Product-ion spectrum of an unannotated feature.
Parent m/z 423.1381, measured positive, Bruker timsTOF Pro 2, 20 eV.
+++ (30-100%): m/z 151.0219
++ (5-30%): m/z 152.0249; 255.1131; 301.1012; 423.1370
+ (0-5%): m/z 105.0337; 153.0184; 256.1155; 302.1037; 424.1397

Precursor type [M+H]+; M(neutral) = 423.1381 - 1.0073 = 422.1308 Da.
Taking C23H22N2O4S from the 224 candidates at 10 ppm (+1.9 ppm error, RDBE 14).
Fragment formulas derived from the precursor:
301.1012 C16H17N2O2S+, loss of C7H6O2
255.1131 C15H15N2O2+, loss of C8H8O2S
151.0219 C8H7OS+, loss of C15H16N2O3
105.0337 C7H5O+, loss of C16H18N2O3S; benzoyl
Annotated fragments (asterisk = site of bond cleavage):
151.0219 *C(=O)c1cc2c(s1)CCC2
105.0337 *C(=O)c1ccccc1
Compound: COc1cc(NC(=O)c2cc3c(s2)CCC3)c(OC)cc1NC(=O)c1ccccc1; Formula: C23H22N2O4S
